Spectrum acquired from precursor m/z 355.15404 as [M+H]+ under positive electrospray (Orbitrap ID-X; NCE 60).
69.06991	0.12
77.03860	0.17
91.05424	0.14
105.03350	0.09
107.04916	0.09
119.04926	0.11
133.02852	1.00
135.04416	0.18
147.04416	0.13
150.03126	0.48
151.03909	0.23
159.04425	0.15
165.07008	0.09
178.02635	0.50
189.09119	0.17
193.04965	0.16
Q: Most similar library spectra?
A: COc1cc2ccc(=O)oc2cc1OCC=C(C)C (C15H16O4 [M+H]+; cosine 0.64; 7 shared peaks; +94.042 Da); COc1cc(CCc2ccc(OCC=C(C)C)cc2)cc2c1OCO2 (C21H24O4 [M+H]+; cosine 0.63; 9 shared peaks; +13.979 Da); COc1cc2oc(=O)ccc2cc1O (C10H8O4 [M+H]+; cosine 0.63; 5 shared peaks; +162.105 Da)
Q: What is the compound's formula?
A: C21H22O5
Q: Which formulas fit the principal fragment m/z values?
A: 178.02635 C9H6O4+, 151.03909 C8H7O3+, 150.03126 C8H6O3+, 135.04416 C8H7O2+, 133.02852 C8H5O2+
Q: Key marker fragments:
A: 147.04416 = coumaroyl acylium, 91.05424 = benzyl/tropylium, 77.03860 = phenyl, 69.06991 = prenyl cation
Q: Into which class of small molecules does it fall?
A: Linear 1,3-diarylpropanoids / Chalcones and dihydrochalcones
Q: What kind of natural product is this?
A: Shikimates and Phenylpropanoids; Flavonoids; Chalcones
Q: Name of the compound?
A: Licochalcone D
Q: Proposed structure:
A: c1(O)c(O)ccc(C=CC(=O)c2ccc(O)c(CC=C(C)C)c2)c1OC
Q: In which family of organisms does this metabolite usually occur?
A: Fabaceae
